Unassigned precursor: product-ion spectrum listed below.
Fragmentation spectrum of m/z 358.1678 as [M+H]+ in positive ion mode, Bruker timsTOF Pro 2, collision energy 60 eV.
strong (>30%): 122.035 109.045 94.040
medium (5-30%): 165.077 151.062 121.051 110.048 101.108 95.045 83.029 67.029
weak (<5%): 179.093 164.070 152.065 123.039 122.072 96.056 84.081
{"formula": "C18H20FN5O2", "smiles": "Nc1nccnc1C(=O)N1CCCN(C(=O)Cc2cccc(F)c2)CC1"}
